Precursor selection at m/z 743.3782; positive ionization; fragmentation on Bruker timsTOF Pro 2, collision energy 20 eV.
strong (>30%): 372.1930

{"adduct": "[2M+H]+", "neutral_mass": "371.1845", "formula": "C20H25N3O4", "fragments": "372.1930 C20H26N3O4+"}
